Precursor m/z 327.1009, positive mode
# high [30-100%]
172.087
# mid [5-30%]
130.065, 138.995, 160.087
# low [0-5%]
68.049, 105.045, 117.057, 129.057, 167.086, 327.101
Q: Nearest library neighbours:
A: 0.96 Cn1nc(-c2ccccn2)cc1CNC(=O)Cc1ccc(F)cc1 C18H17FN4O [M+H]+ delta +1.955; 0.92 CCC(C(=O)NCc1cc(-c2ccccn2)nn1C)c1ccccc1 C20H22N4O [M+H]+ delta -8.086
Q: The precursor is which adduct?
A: [M+H]+
Q: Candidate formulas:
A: C17H15ClN4O (+0.6 ppm), C12H20F2N2O2S2 (+0.6 ppm), C15H19FN2OS2 (+4.1 ppm); 36 CHNOPSFCl formulas within 5 ppm
Q: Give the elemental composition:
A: C17H15ClN4O
Q: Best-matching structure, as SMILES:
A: Cn1nc(-c2ccccn2)cc1CNC(=O)c1cccc(Cl)c1
Q: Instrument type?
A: Orbitrap ID-X
Q: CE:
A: NCE 45
